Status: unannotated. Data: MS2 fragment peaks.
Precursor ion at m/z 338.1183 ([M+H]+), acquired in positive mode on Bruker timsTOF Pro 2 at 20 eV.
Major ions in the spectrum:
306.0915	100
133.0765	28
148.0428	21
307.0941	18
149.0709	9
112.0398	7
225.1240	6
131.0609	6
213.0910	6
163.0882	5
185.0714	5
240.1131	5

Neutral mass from [M+H]+: 338.1183 - 1.0073 = 337.1110 Da.
Formula: C15H19N3O4S, +4.1 ppm, RDBE 8 (one of 67 candidates at 10 ppm).
Top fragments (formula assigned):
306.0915 C14H16N3O3S+, loss of methanol (CH4O)
185.0714 C11H9N2O+, loss of C4H11NO3S
163.0882 C9H11N2O+, loss of C6H9NO3S
149.0709 C8H9N2O+, loss of C7H11NO3S
148.0428 C5H10NO2S+, loss of C10H10N2O2
133.0765 C8H9N2+, loss of C7H11NO4S
131.0609 C8H7N2+, loss of C7H13NO4S
For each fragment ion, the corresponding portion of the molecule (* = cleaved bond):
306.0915 *Cc1ccccc1-c1noc(CC2CNCCS2(=O)=O)n1
148.0428 *CC1CNCCS1(=O)=O
Formula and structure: C15H19N3O4S; COCc1ccccc1-c1noc(CC2CNCCS2(=O)=O)n1
